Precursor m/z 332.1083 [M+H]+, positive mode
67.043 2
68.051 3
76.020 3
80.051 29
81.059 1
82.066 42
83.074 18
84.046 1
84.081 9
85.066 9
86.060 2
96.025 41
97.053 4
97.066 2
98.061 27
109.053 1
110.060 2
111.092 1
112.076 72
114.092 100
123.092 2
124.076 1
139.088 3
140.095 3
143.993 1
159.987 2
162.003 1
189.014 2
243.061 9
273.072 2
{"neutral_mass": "331.1002", "candidate_formulas": "C15H20Cl2FN3 (-2.4 ppm), C13H18FN3O4S (+2.5 ppm), C10H22FN3O4S2 (-7.7 ppm); 67 CHNOPSFCl formulas within 10 ppm", "formula": "C13H18FN3O4S", "fragments": "114.092 C6H12NO+; 112.076 C6H10NO+; 98.061 C5H8NO+; 96.025 C5H3FN+; 82.066 C5H8N+", "groups": "amide, methoxy, sulfonamide, pyridine, pyrrolidine, aryl fluoride", "smiles": "CNC(=O)C1(COC)CCCN1S(=O)(=O)c1cncc(F)c1", "instrument": "Bruker timsTOF Pro 2", "collision_energy": "40 eV", "ccs": "167.9"}
